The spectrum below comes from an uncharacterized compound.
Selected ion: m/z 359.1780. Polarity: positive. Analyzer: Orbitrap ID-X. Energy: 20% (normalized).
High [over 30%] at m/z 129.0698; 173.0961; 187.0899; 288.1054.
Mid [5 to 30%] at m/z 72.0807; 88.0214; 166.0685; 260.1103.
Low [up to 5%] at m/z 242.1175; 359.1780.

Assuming [M+H]+, subtracting the adduct gives 359.1780 - 1.0073 = 358.1707 Da for the neutral.
5 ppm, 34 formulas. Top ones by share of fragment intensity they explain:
C10H24F2N8O2S -1.0 ppm, 70%
C12H22N8O5 -1.7 ppm, 94%
C13H23FN8OS +2.1 ppm, 81%
C20H26N2O2S -2.2 ppm, 100%
Flag: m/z 88.0214 has no C12H22N8O5-derived formula; C20H26N2O2S gives C3H6NS+.
The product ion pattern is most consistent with C20H26N2O2S (mass error -2.2 ppm, RDBE 9).
Top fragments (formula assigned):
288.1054 C16H18NO2S+, loss of pyrrolidine (C4H9N)
260.1103 C15H18NOS+, loss of C5H9NO
187.0899 C8H15N2OS+, loss of C12H12O
173.0961 C12H13O+, loss of C8H14N2OS
166.0685 C9H12NS+, loss of C11H15NO2
129.0698 C10H9+, loss of C10H18N2O2S
88.0214 C3H6NS+, loss of C17H21NO2
Spectrum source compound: O=C(C1CSCN1C(=O)CC1CCc2ccccc2C1)N1CCCC1, C20H26N2O2S.
